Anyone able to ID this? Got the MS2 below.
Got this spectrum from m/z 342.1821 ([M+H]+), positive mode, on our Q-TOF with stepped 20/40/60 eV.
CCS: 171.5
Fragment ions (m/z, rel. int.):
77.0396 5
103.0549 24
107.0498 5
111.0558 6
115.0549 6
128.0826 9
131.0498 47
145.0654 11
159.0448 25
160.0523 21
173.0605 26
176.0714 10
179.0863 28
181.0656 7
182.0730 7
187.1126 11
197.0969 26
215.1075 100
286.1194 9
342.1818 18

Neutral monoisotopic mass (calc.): 341.1739. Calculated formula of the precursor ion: C19H24N3O3+. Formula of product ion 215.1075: C14H15O2+. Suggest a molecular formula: C19H23N3O3. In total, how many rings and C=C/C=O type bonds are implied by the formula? 10. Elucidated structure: C1C(C(=O)NCCc2nc(C)no2)C12CC(C)(C)Oc1ccccc12.
